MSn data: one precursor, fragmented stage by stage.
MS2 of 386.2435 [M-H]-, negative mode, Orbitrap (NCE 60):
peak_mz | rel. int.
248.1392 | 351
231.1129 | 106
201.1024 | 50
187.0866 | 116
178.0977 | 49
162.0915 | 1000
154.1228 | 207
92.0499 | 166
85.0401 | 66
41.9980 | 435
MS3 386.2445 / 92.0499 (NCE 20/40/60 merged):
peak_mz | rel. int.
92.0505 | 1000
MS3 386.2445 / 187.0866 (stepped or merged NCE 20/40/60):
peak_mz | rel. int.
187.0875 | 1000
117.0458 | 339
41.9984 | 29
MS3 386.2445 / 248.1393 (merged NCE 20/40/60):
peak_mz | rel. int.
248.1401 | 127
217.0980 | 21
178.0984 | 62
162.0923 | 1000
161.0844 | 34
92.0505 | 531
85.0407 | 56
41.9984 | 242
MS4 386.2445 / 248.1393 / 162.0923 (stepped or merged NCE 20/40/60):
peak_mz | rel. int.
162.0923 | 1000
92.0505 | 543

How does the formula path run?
C22H32N3O3-, minus C16H26N2O3 gives C6H6N-
C22H32N3O3-, minus C11H21NO2 gives C11H11N2O-
C22H32N3O3-, minus C9H14O gives C13H18N3O2-, minus C3H6N2O gives C10H12NO-
Candidate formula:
C22H33N3O3
Q: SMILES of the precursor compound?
CC(C)C(=O)Nc1ccc(C(=O)NCCNC(=O)CCC2CCCCC2)cc1
